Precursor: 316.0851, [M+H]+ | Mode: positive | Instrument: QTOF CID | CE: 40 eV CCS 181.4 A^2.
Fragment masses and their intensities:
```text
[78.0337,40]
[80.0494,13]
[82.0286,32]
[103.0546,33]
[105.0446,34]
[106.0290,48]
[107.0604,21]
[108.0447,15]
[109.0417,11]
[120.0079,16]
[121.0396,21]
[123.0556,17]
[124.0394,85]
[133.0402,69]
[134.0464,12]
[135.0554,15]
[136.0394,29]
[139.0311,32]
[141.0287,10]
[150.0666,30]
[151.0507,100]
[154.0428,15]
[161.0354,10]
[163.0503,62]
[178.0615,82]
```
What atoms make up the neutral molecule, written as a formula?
C16H14ClN3O2
Structure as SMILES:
Cc1noc2ncc(C(=O)NC(C)c3ccc(Cl)cc3)cc12
Name:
N-[1-(4-chlorophenyl)ethyl]-3-methyl-[1,2]oxazolo[5,4-b]pyridine-5-carboxamide
